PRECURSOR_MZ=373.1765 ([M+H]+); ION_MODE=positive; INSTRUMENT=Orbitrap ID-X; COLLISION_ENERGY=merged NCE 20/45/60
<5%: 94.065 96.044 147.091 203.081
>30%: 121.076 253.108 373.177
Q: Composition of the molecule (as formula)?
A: C21H20N6O
Q: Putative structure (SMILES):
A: Cc1nc(N2CCN(c3ccccn3)CC2)nc2oc(-c3ccccc3)nc12
Q: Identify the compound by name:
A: 1-{7-METHYL-2-PHENYL-[1,3]OXAZOLO[5,4-D]PYRIMIDIN-5-YL}-4-(PYRIDIN-2-YL)PIPERAZINE
